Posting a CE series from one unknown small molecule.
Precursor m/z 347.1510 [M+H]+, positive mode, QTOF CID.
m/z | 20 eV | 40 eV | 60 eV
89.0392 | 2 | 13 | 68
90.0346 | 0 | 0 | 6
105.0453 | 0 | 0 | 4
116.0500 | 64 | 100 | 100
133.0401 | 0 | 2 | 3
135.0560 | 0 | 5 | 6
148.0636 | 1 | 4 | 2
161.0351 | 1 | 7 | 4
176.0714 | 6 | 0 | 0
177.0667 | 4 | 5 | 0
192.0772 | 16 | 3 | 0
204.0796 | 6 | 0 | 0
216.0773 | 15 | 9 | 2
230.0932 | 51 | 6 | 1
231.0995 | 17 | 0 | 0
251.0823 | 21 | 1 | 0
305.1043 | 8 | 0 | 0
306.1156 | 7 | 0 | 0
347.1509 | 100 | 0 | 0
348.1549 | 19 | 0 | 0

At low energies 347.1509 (C20H19N4O2+) dominates the spectrum; 116.0500 (C8H6N+) does so at high energies.
Annotate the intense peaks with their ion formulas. 230.0932 C12H12N3O2+; 216.0773 C11H10N3O2+; 192.0772 C9H10N3O2+; 116.0500 C8H6N+; 89.0392 C7H5+. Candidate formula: C20H18N4O2. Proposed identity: N-[(4-cyanophenyl)methyl]-3,6-dimethyl-N-(prop-2-en-1-yl)-[1,2]oxazolo[5,4-b]pyridine-4-carboxamide. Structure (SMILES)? C=CCN(Cc1ccc(C#N)cc1)C(=O)c1cc(C)nc2onc(C)c12.
